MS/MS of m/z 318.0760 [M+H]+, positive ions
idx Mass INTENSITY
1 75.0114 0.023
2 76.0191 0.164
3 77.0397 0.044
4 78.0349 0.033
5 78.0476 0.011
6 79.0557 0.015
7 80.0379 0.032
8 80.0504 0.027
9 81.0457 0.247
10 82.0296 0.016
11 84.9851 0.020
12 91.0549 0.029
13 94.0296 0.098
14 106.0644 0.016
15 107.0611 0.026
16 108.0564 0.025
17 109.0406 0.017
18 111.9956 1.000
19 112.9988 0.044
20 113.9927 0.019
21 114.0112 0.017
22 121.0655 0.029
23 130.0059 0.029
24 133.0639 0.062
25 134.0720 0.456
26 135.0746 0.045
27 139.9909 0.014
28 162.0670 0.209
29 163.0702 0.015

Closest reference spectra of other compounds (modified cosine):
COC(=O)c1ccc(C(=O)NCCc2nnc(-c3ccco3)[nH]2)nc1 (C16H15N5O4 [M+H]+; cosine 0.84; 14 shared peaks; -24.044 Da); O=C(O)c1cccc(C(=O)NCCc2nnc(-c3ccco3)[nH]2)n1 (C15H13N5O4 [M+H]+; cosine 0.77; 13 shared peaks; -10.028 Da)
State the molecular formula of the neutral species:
C14H12ClN5O2
Formula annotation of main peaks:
162.0670 C8H8N3O+; 134.0720 C7H8N3+; 111.9956 C5H3ClN+; 81.0457 C4H5N2+; 80.0379 C4H4N2+; 78.0349 C5H4N+; 76.0191 C5H2N+
Substructure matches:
amide; pyridine; furan; aryl chloride
Proposed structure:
O=C(NCCc1nnc(-c2ccco2)[nH]1)c1ncccc1Cl
Which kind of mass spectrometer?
Bruker timsTOF Pro 2
Energy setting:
60 eV
CCS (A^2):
168.4
